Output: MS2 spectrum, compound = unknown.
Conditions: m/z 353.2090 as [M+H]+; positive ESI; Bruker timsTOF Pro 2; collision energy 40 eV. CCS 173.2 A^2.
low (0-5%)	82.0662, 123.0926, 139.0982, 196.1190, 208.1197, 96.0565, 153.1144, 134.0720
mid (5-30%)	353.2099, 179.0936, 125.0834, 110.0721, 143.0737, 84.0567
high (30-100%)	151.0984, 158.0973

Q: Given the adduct [M+H]+, what is the neutral mass? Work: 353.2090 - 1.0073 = 352.2017 Da.
For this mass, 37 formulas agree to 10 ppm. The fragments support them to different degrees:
C19H24N6O +1.6 ppm, 89%
C16H25FN6O2 -1.6 ppm, 89%
C17H29N4O2P -3.1 ppm, 88%
C18H29ClN4O -3.6 ppm, 88%
C16H28N6OS -8.0 ppm, 89%
Tied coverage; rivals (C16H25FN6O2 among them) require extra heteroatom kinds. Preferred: C19H24N6O, +1.6 ppm, RDBE 11.
Fragment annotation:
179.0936 C8H11N4O+, loss of C11H14N2
158.0973 C11H12N+, loss of C8H13N5O
151.0984 C7H11N4+, loss of C12H14N2O
125.0834 C5H9N4+, loss of C14H16N2O
110.0721 C5H8N3+, loss of C14H17N3O
ID: Cc1cccc2[nH]cc(CCNC(=O)C3Cn4c(C)nnc4CN3C)c12  FORMULA: C19H24N6O
This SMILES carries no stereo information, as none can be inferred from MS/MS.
